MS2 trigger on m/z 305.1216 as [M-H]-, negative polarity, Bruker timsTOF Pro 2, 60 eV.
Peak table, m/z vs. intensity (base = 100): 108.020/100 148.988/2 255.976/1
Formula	C15H16F2N4O
Fragments	108.020 C4H2N3O-
Groups	urea; benzene ring; piperidine; pyrazole; aryl fluoride
Smiles	O=C(Nc1cn[nH]c1)N1CCC(c2ccc(F)c(F)c2)CC1
